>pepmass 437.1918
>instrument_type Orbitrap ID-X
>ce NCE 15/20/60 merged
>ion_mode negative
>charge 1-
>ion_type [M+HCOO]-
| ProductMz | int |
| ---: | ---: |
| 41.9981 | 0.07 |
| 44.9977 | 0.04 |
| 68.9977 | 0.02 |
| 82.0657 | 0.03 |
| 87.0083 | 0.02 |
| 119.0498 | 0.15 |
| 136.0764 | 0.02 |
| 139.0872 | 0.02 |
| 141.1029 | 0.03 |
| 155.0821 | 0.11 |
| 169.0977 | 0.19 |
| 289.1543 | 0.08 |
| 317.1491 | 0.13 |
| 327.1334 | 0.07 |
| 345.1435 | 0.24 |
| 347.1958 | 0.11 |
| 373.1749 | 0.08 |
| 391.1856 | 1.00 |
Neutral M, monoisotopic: 392.1947
Elemental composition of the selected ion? C21H29N2O8-
Which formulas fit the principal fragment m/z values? 391.1856 C20H27N2O6-, 345.1435 C18H21N2O5-, 169.0977 C8H13N2O2-
What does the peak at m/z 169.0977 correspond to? C8H13N2O2-
Neutral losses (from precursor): CH2O2 (formic acid from the adduct) to 391.1856
Structurally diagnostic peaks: 41.9981 = cyanate
MolecularFormula: C20H28N2O6
Total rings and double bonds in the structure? 8
Structural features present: ester; amide; phenol; benzene ring; epoxide
Any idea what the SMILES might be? CCOC(=O)C1OC1C(=O)NC(CC(C)C)C(=O)NCCc1ccc(O)cc1
Which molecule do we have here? JPM-OEt
